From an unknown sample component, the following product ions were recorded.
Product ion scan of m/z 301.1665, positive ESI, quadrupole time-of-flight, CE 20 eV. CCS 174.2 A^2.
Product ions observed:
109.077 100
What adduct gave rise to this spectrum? [M+H]+
Computed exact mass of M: 300.1586
What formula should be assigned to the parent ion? C16H21N4O2+
Top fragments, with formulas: 109.077 C6H9N2+
Peak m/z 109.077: C6H9N2+
Going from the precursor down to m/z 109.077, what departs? C10H12N2O2
Which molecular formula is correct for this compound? C16H20N4O2
Unsaturation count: 9
What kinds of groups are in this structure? methoxy, benzene ring, pyrazole
Q: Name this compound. N-[(1,3-dimethyl-1H-pyrazol-4-yl)methyl]-5-(2-methoxyethyl)-1,3-benzoxazol-2-amine
Predicted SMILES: COCCc1ccc2oc(NCc3cn(C)nc3C)nc2c1
